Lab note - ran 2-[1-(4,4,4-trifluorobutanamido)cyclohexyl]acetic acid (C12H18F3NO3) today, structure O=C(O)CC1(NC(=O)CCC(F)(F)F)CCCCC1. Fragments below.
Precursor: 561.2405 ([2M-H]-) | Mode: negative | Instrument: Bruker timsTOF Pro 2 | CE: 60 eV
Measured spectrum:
100.021 = 0.29
120.026 = 0.46
140.033 = 0.03
156.103 = 1.00
280.117 = 0.27
